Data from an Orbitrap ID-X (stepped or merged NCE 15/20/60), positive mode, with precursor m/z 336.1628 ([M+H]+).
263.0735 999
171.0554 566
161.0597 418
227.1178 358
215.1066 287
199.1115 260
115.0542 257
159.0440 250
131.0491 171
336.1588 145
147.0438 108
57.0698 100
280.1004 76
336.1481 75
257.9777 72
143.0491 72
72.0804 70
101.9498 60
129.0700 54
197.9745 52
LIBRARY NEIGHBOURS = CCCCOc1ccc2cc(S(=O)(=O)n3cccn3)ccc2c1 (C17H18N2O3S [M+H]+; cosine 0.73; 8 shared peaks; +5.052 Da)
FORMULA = C18H25NO3S
PRECURSOR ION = C18H26NO3S+
FRAGMENTS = 280.1004 C14H18NO3S+; 263.0735 C14H15O3S+; 199.1115 C14H15O+; 115.0542 C9H7+; 57.0698 C4H9+
NEUTRAL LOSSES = C4H8 (butene) to 280.1004
SMILES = CCCCOc1ccc2cc(S(=O)(=O)NCC(C)C)ccc2c1
